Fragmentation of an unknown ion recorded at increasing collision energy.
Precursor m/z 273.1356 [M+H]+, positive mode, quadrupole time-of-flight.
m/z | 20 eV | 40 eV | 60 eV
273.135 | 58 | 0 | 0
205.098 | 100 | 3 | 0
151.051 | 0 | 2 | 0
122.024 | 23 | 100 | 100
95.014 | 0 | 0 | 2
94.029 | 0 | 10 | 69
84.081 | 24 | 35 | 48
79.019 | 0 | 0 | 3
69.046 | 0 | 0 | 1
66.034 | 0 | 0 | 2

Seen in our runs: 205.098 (C11H13N2O2+) tops the low-energy scan, 122.024 (C6H4NO2+) tops the high-energy scan.
1. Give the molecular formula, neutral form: C14H16N4O2
2. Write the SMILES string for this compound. O=C(c1ccc(O)nc1)N1CCCC(n2ccnc2)C1
